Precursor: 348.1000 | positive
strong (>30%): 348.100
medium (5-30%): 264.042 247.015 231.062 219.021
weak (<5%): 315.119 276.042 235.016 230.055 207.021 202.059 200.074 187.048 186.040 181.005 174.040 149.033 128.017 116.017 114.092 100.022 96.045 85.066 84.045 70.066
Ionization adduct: [M+H]+
Formula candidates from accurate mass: C11H15ClF5N5 (-2.6 ppm), C14H16F3N3O2S (+3.4 ppm), C19H19ClFNS (+4.7 ppm), C11H20F2NO7P (-5.2 ppm); 87 CHNOPSFCl formulas within 10 ppm
Proposed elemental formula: C14H16F3N3O2S
Give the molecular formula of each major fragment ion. 264.042 C9H9F3N3OS+; 247.015 C9H6F3N2OS+; 219.021 C8H6F3N2S+; 207.021 C7H6F3N2S+; 181.005 C5H4F3N2S+
Mass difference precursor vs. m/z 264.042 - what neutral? C5H8O
Rings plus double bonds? 7
Does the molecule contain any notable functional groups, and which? lactam; thioether; trifluoromethyl
Translate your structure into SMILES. O=C1C(Sc2ccc(C(F)(F)F)nn2)CCN1C1CCOCC1
Which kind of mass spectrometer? Bruker timsTOF Pro 2
CE: stepped 20/40/60 eV
Collision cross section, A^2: 176.8
